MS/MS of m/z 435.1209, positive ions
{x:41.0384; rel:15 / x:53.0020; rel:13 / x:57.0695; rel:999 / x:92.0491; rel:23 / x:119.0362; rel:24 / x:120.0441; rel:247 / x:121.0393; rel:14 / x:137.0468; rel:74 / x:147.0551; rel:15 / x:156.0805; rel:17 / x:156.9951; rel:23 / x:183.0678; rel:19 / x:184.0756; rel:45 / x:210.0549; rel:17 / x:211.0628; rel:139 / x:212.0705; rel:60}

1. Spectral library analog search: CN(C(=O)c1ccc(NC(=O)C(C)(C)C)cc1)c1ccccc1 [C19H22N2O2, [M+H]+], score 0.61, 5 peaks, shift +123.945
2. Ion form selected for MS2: [M+H]+
3. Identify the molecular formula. C20H22N2O7S
4. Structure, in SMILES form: CC(C)(C)C(=O)Oc1ccc(S(=O)(=O)Nc2ccccc2C(=O)NCC(=O)O)cc1
5. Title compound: Sivelestat
6. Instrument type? Orbitrap ID-X
7. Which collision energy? 60% (normalized)
